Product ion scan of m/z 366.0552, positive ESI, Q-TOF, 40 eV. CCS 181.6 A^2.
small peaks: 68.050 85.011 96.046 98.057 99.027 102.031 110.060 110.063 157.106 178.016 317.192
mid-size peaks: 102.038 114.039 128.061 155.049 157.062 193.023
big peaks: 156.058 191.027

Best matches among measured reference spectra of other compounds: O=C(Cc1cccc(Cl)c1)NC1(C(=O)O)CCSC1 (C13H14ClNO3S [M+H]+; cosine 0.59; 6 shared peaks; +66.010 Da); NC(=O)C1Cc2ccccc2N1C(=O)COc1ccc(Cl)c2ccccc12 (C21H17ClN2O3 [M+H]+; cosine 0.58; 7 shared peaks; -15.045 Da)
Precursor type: [M+H]+
Based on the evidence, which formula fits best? C17H16ClNO4S
Peak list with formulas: 191.027 C11H8ClO+, 155.049 C11H7O+, 102.038 C4H8NS+
Number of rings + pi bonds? 10
Please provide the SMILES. C(=O)(O)C1(NC(=O)COc2ccc(Cl)c3ccccc23)CCSC1
